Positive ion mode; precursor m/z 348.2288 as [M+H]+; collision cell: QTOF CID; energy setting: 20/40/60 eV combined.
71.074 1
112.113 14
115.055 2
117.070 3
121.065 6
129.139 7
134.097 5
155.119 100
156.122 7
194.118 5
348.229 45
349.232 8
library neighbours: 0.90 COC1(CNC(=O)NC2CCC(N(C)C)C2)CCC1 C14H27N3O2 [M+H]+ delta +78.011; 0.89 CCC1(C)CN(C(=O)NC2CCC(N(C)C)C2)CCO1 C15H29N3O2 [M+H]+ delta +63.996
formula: C19H29N3O3
precursor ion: C19H30N3O3+
groups: ester; methoxy; tertiary amine; urea; benzene ring
smiles: COC(=O)C(C)(CNC(=O)NC1CCC(N(C)C)C1)c1ccccc1
